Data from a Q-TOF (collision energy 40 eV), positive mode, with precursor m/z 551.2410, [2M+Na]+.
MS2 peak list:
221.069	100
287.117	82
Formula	C17H16N2O
Fragments	287.117 C17H16N2NaO+; 221.069 C12H10N2NaO+
Smiles	O=C(Nc1cccc2cccnc12)C1CC2C=CC1C2
